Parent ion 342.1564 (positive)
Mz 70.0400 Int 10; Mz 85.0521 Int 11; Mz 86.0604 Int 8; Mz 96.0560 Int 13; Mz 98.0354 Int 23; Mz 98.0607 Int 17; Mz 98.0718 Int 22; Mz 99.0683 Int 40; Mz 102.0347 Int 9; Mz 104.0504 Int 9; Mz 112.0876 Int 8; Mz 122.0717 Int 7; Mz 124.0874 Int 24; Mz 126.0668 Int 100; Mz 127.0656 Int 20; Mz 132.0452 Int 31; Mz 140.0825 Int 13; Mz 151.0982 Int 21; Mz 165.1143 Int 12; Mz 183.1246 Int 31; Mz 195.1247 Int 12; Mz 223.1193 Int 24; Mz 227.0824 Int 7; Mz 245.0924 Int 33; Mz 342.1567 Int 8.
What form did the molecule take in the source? [M+H]+. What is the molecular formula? C17H19N5O3. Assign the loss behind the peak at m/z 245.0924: C4H7N3. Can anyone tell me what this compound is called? 4-{2-[2-(4-ethyl-4H-1,2,4-triazol-3-yl)morpholin-4-yl]-2-oxoethoxy}benzonitrile. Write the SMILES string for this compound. CCn1cnnc1C1CN(C(=O)COc2ccc(C#N)cc2)CCO1. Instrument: Bruker timsTOF Pro 2. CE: 40 eV. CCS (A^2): 171.2.
